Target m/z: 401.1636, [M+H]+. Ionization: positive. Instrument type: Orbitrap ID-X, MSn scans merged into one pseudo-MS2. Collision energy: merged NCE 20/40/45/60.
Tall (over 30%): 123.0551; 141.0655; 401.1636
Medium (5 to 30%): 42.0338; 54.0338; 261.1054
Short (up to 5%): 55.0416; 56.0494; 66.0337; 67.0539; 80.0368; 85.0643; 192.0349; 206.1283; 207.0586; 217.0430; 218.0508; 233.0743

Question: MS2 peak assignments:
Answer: 261.1054 C14H17N2OS+; 233.0743 C12H13N2OS+; 217.0430 C11H9N2OS+; 123.0551 C6H7N2O+; 85.0643 C5H9O+
Question: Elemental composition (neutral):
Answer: C20H24N4O3S
Question: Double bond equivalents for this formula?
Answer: 11
Question: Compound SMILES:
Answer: COc1ccc(C)c2sc(N(CC3CCCO3)C(=O)c3cc(C)n(C)n3)nc12
